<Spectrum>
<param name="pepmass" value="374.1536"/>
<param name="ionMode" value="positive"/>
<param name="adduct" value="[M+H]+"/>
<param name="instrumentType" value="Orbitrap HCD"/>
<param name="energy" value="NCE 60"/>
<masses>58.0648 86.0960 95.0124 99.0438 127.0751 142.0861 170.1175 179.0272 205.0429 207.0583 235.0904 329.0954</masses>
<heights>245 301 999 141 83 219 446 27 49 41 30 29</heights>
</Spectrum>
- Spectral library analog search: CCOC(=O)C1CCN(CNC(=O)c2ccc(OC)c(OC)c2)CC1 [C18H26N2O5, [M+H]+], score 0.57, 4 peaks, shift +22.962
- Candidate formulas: C19H23N3O3S (+0.8 ppm), C20H16FN7 (+3.2 ppm), C21H24ClNO3 (+5.0 ppm); 44 CHNOPSFCl formulas within 5 ppm
- What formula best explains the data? C19H23N3O3S
- Which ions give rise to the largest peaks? 95.0124 C5H3O2+, 86.0960 C5H12N+, 58.0648 C3H8N+
- IHD? 10
- Suggested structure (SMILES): o1cccc1C(=O)N(CCCN(C)C)c1nc2c(OCC)cccc2s1
